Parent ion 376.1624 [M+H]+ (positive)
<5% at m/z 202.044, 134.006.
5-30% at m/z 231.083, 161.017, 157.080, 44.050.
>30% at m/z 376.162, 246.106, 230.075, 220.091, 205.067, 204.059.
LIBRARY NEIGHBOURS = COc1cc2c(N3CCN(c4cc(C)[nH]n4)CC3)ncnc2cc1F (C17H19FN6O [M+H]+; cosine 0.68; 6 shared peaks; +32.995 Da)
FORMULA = C18H25N5S2
SMILES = CC(C)c1cc2c(N3CCN(C4=NCC(C)(C)S4)CC3)ncnc2s1
NAME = MI-3
INSTRUMENT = Orbitrap ID-X, MSn scans merged into one pseudo-MS2
COLLISION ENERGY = stepped or merged NCE 20/40/45/60
